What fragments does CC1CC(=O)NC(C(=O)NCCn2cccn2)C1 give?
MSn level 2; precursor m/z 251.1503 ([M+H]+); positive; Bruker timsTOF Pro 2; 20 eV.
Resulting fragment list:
strong (>30%): 112.076 183.113 251.150
medium (5-30%): 72.045 112.088
weak (<5%): 165.103
